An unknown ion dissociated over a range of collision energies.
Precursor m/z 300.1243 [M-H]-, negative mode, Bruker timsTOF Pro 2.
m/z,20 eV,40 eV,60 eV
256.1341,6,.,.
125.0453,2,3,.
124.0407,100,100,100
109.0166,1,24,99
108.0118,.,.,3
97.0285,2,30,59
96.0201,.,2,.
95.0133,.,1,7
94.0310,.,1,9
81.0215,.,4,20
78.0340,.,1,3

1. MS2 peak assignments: 124.0407 C6H6NO2-; 109.0166 C5H3NO2-; 97.0285 C5H5O2-
2. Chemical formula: C17H19NO4
3. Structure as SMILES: c1(CC(C)N(C)C(=O)c2ccc(C(=O)O)o2)ccc(C)cc1
